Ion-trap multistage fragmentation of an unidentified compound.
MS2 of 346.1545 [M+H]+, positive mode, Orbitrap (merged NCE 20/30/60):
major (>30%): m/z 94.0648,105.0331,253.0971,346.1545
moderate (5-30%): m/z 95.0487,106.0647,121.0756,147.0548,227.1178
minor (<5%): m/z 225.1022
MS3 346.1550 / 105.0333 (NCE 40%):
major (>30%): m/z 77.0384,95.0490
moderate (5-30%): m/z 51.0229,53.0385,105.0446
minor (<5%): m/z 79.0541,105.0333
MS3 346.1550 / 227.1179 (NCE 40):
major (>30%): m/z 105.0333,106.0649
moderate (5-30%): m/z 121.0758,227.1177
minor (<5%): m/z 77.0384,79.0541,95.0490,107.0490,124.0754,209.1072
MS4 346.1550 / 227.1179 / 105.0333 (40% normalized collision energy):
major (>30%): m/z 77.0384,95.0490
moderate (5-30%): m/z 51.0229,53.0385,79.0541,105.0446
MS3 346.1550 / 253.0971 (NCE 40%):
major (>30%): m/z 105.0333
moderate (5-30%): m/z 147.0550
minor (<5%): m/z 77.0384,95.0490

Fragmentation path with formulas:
C21H20N3O2+, minus C14H15N3O gives C7H5O+
C21H20N3O2+, minus C7H5NO gives C14H15N2O+, minus C7H10N2 gives C7H5O+
C21H20N3O2+, minus C6H7N gives C15H13N2O2+
1. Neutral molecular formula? C21H19N3O2
2. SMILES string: Cc1cc(NC(=O)Nc2ccccc2)ccc1NC(=O)c1ccccc1
